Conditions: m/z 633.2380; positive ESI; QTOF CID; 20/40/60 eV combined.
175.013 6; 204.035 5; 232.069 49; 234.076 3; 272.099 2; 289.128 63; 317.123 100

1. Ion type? [2M+H]+
2. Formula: C13H15F3N4O2
3. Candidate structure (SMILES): CCC1C(=O)NCCCN1C(=O)c1cnc(C(F)(F)F)nc1
